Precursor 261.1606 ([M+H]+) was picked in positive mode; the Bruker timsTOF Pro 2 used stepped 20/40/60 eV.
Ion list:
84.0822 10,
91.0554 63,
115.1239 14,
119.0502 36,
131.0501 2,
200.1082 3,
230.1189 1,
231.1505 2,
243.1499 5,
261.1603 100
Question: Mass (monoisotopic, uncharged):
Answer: 260.1525
Question: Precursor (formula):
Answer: C15H21N2O2+
Question: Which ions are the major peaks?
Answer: 243.1499 C15H19N2O+, 119.0502 C8H7O+, 115.1239 C6H15N2+, 91.0554 C7H7+, 84.0822 C5H10N+
Question: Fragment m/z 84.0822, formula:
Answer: C5H10N+
Question: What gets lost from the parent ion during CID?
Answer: H2O (water) to 243.1499
Question: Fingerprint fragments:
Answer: 91.0554 = benzyl/tropylium
Question: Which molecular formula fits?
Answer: C15H20N2O2
Question: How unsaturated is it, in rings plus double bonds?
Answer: 7
Question: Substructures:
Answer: amide; secondary amine; benzene ring; pyrrolidine
Question: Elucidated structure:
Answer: CNCC1CCN(C(=O)C2COc3ccccc32)C1
